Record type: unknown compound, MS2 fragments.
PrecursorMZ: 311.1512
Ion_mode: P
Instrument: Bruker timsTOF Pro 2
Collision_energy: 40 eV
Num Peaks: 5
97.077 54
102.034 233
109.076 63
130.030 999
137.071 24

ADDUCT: [M+H]+
FORMULA: C17H18N4O2
SMILES: Cc1c(C2OCCC2NC(=O)c2ccc(C#N)cc2)cnn1C
